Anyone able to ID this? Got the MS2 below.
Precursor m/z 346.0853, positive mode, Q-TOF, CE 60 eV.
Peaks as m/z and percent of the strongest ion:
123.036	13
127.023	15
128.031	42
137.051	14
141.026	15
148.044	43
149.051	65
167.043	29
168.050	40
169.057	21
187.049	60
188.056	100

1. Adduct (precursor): [M+H]+
2. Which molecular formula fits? C11H15F4N3O3S
3. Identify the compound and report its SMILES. O=S(=O)(NCCCF)c1cnc(NCCO)c(C(F)(F)F)c1
